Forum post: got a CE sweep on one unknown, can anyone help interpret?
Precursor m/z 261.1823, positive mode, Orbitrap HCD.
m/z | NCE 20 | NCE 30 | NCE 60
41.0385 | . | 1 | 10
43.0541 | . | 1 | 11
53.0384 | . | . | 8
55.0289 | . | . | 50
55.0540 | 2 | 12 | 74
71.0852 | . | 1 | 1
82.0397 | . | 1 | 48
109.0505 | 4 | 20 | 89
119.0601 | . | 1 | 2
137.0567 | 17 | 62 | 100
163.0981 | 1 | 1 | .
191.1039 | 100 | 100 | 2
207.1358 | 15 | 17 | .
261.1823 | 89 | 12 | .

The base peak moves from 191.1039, C8H11N6+, at the lowest energy to 137.0567, C4H5N6+, at the highest.
Adduct	[M+H]+
Fragments	207.1358 C9H15N6+; 191.1039 C8H11N6+; 137.0567 C4H5N6+; 55.0540 C4H7+; 43.0541 C3H7+
Formula	C13H20N6
Smiles	CCC(CC)Nc1ncnc2c1nnn2CC1CC1
